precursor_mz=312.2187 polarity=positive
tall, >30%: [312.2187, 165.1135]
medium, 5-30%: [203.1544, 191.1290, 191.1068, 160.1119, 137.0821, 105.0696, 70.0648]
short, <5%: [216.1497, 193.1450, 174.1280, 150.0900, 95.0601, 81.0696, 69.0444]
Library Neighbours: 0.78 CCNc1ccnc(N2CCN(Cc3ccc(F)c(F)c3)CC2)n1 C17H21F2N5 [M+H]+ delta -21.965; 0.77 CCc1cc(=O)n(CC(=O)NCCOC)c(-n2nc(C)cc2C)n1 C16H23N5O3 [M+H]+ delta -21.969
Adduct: [M+H]+
Neutral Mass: 311.2110
Formula: C18H25N5
Smiles: c1ccccc1CCN1CCN(c2nccc(NCC)n2)CC1
Instrument: Orbitrap ID-X
Collision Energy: merged NCE 20/30/60
